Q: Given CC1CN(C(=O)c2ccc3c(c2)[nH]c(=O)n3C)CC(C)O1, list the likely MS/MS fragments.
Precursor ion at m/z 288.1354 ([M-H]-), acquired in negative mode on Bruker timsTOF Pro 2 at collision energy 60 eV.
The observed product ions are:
131.0248	31	C7H3N2O-
132.0330	22	C7H4N2O-
145.0407	9	C8H5N2O-
146.0491	100	C8H6N2O-
160.0288	3	C8H4N2O2-
172.0543	3
202.0624	6	C10H8N3O2-
228.0779	2	C12H10N3O2-
273.1115	5	C14H15N3O3-
CCS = 175.8
